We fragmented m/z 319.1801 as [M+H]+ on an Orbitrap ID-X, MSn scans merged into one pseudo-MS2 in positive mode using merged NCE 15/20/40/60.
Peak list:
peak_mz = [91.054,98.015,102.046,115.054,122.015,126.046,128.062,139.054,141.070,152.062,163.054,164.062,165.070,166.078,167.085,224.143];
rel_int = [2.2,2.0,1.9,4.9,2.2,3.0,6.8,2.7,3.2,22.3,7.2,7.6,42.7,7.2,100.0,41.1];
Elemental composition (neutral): C21H22N2O
Annotation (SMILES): CC(CNCc1ccc(-c2ccccc2)cc1)Oc1ccccn1
Proposed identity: N-(biphenyl-4-ylmethyl)-2-(pyridin-2-yloxy)propan-1-amine
